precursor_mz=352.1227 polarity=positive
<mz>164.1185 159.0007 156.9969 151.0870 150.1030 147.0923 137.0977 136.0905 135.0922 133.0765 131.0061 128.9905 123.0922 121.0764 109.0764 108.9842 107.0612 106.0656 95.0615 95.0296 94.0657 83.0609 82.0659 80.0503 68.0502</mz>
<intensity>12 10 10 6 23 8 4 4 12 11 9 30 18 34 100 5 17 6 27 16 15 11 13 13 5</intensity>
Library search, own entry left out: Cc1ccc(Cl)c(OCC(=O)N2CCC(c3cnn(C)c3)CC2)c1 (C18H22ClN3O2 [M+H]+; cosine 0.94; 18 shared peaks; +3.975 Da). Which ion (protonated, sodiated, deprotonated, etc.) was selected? [M+H]+. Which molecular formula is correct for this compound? C17H19ClFN3O2. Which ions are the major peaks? 128.9905 C6H3ClF+, 121.0764 C7H9N2+, 109.0764 C6H9N2+. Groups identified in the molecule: amide, benzene ring, piperidine, pyrazole, aryl fluoride, aryl chloride. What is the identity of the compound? 2-(3-chloro-4-fluorophenoxy)-1-[4-(1-methyl-1H-pyrazol-4-yl)piperidin-1-yl]ethan-1-one. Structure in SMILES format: Cn1cc(C2CCN(C(=O)COc3ccc(F)c(Cl)c3)CC2)cn1. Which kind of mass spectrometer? Bruker timsTOF Pro 2. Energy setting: 60 eV. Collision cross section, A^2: 174.4.
